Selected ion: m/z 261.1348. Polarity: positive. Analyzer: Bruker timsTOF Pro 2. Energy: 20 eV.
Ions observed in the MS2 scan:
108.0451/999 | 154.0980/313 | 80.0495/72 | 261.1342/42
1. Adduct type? [M+H]+
2. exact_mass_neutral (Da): 260.1273
3. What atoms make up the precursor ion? C13H17N4O2+
4. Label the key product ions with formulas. 154.0980 C7H12N3O+, 108.0451 C6H6NO+, 80.0495 C5H6N+
5. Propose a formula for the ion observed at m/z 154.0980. C7H12N3O+
6. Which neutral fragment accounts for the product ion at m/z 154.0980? C6H5NO
7. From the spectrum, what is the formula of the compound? C13H16N4O2
8. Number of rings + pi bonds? 8
9. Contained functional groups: amide; alcohol; pyrazole
10. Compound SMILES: O=C(Cc1ccc[nH]1)NC1CC(O)C1n1cccn1
